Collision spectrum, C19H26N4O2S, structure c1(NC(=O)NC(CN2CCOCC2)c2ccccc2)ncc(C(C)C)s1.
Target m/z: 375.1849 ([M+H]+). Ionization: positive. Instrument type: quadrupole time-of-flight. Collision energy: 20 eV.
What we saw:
M (5–30 %): [169.043 [C7H9N2OS+] 207.150 [C12H19N2O+] 288.117 [C15H18N3OS+] 375.186 [C19H27N4O2S+]]
S (> 30 %): [143.064 [C6H11N2S+] 190.123 [C12H16NO+] 233.129 [C13H17N2O2+]]
